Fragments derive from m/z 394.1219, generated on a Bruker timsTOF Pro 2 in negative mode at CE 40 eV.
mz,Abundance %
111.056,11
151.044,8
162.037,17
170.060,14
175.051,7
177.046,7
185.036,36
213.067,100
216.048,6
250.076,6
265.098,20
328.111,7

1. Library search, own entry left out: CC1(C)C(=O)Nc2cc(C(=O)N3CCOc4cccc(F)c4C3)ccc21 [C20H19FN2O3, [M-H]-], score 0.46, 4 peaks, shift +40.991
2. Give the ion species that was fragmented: [M+HCOO]-
3. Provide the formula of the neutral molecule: C17H17F2N3O3
4. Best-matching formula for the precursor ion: C18H18F2N3O5-
5. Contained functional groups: amide; benzene ring; pyrrolidine; aryl fluoride
6. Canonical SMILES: NC(=O)C1CC(F)CN1C(=O)CCc1ncc(-c2ccccc2F)o1
7. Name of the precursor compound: (2S,4R)-4-fluoro-1-{3-[5-(2-fluorophenyl)-1,3-oxazol-2-yl]propanoyl}pyrrolidine-2-carboxamide
